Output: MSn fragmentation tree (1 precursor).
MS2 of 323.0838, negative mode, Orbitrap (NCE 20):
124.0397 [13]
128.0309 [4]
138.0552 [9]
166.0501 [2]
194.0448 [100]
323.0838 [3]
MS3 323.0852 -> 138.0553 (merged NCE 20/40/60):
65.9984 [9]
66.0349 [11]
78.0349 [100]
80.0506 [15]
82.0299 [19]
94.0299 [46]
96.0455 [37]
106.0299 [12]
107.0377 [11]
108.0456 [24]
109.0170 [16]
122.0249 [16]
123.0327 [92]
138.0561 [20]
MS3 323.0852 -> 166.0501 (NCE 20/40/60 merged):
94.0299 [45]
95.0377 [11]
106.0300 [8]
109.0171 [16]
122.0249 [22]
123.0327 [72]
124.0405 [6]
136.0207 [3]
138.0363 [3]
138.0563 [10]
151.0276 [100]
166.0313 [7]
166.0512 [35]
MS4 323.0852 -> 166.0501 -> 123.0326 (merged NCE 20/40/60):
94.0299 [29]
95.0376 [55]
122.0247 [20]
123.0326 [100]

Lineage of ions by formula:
C15H13F2N2O4- -(C8H5F2NO2)-> C7H8NO2-
C15H13F2N2O4- -(C7H5F2NO)-> C8H8NO3- -(C2H3O)-> C6H5NO2-
What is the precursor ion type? [M-H]-. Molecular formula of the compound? C15H14F2N2O4. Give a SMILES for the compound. COc1cn(CC(=O)Nc2ccc(F)cc2F)c(CO)cc1=O.
